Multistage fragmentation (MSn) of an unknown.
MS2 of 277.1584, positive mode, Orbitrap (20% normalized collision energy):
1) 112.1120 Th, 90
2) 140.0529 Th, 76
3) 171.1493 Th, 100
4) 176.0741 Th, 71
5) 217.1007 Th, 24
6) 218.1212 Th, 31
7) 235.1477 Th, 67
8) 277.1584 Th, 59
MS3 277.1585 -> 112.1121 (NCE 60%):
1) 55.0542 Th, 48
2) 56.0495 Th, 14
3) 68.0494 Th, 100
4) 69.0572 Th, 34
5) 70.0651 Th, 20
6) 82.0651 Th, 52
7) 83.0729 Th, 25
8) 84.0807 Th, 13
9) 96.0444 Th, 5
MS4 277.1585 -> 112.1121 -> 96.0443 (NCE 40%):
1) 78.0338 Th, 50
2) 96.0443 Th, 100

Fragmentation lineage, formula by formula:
C12H25N2O3S+ -(C5H11NO3S)-> C7H14N+
1. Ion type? [M+H]+
2. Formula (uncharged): C12H24N2O3S
3. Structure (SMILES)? CCC1CN(S(=O)(=O)C(C)C)CCC1NC(C)=O
